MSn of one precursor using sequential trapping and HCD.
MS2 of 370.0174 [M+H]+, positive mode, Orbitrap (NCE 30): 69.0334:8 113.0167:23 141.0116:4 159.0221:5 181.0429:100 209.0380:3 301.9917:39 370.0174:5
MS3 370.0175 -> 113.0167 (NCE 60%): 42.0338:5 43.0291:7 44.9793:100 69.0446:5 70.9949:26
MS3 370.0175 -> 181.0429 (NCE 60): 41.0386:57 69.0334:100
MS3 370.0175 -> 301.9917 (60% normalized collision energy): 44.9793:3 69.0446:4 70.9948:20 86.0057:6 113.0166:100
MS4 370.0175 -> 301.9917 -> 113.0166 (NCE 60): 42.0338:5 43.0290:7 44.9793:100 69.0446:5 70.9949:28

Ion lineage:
C15H14Cl2N3O2S+ -(C11H9Cl2NO2)-> C4H5N2S+
C15H14Cl2N3O2S+ -(C7H5Cl2NO)-> C8H9N2OS+
C15H14Cl2N3O2S+ -(C4H4O)-> C11H10Cl2N3OS+ -(C7H5Cl2NO)-> C4H5N2S+
Formula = C15H13Cl2N3O2S
Smiles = O=C(Cc1csc(NC(=O)C2CC2)n1)Nc1ccc(Cl)c(Cl)c1
